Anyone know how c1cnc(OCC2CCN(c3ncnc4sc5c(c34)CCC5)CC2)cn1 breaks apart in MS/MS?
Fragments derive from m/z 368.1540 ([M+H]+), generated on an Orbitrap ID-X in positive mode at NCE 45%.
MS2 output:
81.0697 4 [C6H9+] / 192.0588 6 [C9H10N3S+] / 204.0589 47 [C10H10N3S+] / 218.0746 18 [C11H12N3S+] / 230.0745 2 [C12H12N3S+] / 244.0902 5 [C13H14N3S+] / 272.1215 100 [C15H18N3S+] / 368.1532 2 [C19H22N5OS+]
